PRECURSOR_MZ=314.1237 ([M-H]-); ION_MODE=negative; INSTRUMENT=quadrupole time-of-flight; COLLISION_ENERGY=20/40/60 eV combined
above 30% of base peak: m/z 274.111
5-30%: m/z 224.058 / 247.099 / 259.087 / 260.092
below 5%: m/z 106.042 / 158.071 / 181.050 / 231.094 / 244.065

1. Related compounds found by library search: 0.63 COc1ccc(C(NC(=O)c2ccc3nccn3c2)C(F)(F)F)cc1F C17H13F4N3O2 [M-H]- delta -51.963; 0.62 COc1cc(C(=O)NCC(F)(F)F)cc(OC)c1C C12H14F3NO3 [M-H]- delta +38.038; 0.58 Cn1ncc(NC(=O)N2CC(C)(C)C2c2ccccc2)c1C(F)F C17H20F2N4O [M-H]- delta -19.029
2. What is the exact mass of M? 315.1307
3. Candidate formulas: C8H22FN7OS2 (-0.5 ppm), C13H16F3N5O (+0.9 ppm), C12H21ClF3N3O (-4.9 ppm), C14H25Cl2F2N (-7.1 ppm); 38 CHNOPSFCl formulas within 10 ppm
4. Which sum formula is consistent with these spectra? C13H16F3N5O
5. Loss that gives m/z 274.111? F2H2
6. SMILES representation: Cc1cc(C(=O)NC(c2c(C)nn(C)c2C)C(F)(F)F)[nH]n1
